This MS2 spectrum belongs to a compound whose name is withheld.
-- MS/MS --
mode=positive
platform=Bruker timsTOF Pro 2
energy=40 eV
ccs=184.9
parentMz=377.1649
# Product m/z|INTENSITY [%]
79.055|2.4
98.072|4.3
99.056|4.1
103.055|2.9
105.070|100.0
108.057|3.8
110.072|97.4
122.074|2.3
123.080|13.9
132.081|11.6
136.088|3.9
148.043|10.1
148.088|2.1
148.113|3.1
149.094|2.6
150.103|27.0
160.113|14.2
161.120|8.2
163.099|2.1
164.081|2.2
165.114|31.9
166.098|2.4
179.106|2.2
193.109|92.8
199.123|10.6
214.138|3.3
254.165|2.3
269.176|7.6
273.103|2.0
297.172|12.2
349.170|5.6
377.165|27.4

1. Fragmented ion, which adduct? [M+H]+
2. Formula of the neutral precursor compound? C18H24N4O3S
3. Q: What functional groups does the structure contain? lactam; sulfonamide; benzene ring; pyrazole
4. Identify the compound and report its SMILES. O=S(C)(=O)N(Cc1ccccc1C)C1CCCN(c2ccnn2C)C1=O
